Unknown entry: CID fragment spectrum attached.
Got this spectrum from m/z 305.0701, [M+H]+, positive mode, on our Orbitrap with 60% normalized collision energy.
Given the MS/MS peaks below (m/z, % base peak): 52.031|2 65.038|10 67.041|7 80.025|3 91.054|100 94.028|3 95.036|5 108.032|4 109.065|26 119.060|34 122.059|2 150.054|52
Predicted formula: C13H12N4O3S. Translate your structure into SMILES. Cc1ccc(S(=O)(=O)n2nc(-c3ccco3)nc2N)cc1.
